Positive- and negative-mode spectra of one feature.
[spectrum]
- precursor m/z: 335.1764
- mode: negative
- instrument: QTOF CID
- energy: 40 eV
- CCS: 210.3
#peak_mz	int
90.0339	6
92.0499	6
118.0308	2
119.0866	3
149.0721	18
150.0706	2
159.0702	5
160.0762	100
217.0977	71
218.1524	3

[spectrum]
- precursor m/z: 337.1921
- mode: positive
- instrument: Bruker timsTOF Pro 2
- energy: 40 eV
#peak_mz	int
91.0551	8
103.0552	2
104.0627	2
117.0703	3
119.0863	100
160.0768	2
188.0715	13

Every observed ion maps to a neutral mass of 336.1837 from 335.1764 as [M-H]-; 336.1848 from 337.1921 as [M+H]+.
1. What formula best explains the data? C21H24N2O2
2. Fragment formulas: from the [M-H]- precursor, 217.0977 C12H13N2O2-; 160.0762 C10H10NO-; 149.0721 C8H9N2O-; 92.0499 C6H6N-; 90.0339 C6H4N-
3. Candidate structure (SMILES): Cc1cccc(C)c1CN(C)C(=O)c1cccc(NC(=O)C2CC2)c1
